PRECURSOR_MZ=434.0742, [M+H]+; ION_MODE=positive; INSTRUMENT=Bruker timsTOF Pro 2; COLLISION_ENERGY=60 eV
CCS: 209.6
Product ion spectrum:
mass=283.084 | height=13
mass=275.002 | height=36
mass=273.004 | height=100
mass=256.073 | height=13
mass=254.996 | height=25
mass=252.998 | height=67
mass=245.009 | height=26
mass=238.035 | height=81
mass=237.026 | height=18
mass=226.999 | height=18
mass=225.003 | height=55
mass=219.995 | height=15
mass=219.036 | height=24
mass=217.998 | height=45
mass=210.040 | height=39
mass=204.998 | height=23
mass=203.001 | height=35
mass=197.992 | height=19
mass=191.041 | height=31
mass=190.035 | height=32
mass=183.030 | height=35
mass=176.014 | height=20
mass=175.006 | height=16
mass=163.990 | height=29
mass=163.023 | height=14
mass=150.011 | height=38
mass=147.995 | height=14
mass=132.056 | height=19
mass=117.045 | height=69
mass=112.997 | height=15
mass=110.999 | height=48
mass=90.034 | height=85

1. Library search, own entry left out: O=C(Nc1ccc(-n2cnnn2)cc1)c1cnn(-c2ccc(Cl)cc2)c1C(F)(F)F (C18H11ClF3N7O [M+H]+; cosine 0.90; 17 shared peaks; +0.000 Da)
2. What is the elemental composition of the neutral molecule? C18H11ClF3N7O
3. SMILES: O=C(Nc1cccc(-n2cnnn2)c1)c1cnn(-c2ccc(Cl)cc2)c1C(F)(F)F
